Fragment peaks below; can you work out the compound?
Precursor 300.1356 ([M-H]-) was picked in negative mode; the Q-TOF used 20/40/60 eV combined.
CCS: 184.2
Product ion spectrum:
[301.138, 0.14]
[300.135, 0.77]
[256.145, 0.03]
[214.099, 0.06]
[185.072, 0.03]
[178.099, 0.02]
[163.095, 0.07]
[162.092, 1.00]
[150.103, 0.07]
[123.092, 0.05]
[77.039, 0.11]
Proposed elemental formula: C16H19N3O3
Structure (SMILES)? CC(C)N(Cc1cnn(C)c1)C(=O)c1cccc(C(=O)O)c1
